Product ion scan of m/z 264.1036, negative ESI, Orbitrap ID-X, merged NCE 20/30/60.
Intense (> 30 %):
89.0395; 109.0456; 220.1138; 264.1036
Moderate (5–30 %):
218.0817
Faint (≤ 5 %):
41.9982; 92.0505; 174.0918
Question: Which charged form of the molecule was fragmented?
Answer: [M-H]-
Question: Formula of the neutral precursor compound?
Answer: C14H16FNO3
Question: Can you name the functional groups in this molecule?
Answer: carboxylic acid; amide; benzene ring; pyrrolidine; aryl fluoride
Question: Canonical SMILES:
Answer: Cc1ccc(C(=O)N2CCC(C)(C(=O)O)C2)c(F)c1
